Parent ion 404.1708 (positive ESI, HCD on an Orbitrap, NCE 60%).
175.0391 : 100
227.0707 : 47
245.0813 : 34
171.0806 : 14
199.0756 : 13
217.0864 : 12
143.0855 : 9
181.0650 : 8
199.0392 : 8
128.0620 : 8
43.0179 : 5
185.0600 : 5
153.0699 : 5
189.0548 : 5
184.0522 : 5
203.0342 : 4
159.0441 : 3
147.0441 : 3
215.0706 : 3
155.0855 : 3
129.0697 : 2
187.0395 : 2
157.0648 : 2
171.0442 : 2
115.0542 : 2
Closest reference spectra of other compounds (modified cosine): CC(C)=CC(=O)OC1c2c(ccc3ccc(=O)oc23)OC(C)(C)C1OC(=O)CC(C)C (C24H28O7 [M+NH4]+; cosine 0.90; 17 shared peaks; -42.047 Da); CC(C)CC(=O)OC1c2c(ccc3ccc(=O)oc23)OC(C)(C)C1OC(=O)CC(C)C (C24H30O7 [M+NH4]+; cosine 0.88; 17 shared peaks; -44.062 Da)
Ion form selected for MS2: [M+NH4]+
Which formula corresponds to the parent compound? C21H22O7
Which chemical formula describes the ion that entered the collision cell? C21H26NO7+
What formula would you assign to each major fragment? 245.0813 C14H13O4+, 227.0707 C14H11O3+, 217.0864 C13H13O3+, 199.0756 C13H11O2+, 199.0392 C12H7O3+, 181.0650 C13H9O+, 175.0391 C10H7O3+, 171.0806 C12H11O+
Structure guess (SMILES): CC=C(C)C(=O)OC1c2c(ccc3ccc(=O)oc23)OC(C)(C)C1OC(C)=O
Which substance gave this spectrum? Pteryxin
Has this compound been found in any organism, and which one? Peucedanum japonicum, Seseli gummiferum, Seseli cuneifolium, Angelica keiskei and others
